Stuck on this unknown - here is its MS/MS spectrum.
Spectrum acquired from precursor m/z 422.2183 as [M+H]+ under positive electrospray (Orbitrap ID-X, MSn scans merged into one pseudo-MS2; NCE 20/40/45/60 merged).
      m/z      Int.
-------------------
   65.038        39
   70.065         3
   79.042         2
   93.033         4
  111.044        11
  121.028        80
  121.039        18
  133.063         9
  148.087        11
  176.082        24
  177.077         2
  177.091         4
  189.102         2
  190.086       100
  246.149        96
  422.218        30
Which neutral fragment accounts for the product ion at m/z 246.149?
C8H8N4O
Formula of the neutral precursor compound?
C23H27N5O3
Double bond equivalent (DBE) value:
13
Q: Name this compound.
2-[4-(4-BUTOXYBENZOYL)PIPERAZIN-1-YL]-4-METHYL-3H,4H-PYRIDO[3,4-B]PYRAZIN-3-ONE
Elucidated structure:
CCCCOc1ccc(C(=O)N2CCN(c3nc4ccncc4n(C)c3=O)CC2)cc1
